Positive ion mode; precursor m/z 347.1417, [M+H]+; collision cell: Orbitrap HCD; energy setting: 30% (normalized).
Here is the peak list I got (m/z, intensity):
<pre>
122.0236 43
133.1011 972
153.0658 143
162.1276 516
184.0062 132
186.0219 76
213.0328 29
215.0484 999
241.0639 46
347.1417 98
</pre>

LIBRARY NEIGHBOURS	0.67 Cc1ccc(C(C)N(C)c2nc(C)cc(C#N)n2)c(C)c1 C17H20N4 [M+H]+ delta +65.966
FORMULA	C18H22N2O3S
RDBE	9
GROUPS	amide, sulfone, benzene ring, pyridine
SMILES	Cc1ccc(C)c(C(C)N(C)C(=O)c2ccc(S(C)(=O)=O)nc2)c1
